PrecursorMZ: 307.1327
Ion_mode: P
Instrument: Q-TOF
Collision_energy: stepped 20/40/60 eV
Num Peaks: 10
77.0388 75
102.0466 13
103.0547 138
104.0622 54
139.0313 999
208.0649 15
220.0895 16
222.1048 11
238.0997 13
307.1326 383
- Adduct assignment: [M+H]+
- Candidate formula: C15H19ClN4O
- What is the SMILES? c1cnnn1CC1(O)CCN(Cc2ccc(Cl)c(C)c2)C1
- Library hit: 1-[(4-chloro-3-methylphenyl)methyl]-3-[(1H-1,2,3-triazol-1-yl)methyl]pyrrolidin-3-ol
